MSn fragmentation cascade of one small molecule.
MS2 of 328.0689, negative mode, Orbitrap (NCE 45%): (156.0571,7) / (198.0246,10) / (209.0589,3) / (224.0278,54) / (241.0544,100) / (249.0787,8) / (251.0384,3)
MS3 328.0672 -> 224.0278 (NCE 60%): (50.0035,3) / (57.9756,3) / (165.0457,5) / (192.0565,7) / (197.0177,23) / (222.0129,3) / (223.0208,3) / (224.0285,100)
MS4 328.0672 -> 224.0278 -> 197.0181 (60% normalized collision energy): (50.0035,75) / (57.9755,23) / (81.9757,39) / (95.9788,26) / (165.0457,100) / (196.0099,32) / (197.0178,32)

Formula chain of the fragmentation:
C15H14N5S2- -(C3H8N2S)-> C12H6N3S- -(CHN)-> C11H5N2S-
Adduct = [M-H]-
Formula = C15H15N5S2
Smiles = CCNC(=S)NNc1ncnc2scc(-c3ccccc3)c12
